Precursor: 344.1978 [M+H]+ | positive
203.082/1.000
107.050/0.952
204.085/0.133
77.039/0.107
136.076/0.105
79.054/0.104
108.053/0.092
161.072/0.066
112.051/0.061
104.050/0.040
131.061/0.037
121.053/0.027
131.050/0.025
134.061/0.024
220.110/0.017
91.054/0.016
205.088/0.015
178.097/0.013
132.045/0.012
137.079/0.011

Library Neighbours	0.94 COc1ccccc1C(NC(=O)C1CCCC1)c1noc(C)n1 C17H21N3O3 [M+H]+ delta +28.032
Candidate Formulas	C12H31ClN5O2P (+0.4 ppm), C19H25N3O3 (+2.7 ppm), C17H27F2N3S (+3.3 ppm), C12H30N3O6P (+9.6 ppm), C17H24F3N3O (+9.8 ppm); 40 CHNOPSFCl formulas within 10 ppm
Formula	C19H25N3O3
Diagnostic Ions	77.039 = phenyl
Smiles	COc1ccccc1C(NC(=O)CCC1CCCC1)c1noc(C)n1
Instrument	Bruker timsTOF Pro 2
Collision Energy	20/40/60 eV combined
Ccs	185.3
